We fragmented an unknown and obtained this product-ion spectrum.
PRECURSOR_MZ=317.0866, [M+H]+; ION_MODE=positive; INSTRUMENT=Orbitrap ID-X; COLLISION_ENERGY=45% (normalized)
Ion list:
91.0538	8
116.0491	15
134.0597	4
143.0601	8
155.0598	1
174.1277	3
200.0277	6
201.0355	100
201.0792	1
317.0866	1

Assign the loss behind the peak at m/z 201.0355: C8H6N
Write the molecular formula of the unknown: C18H12N4S
How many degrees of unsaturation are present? 15
What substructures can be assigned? nitrile, thioether, benzene ring, pyridine
Enter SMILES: N#Cc1ccccc1CSc1nnc2ccc3ccccc3n12
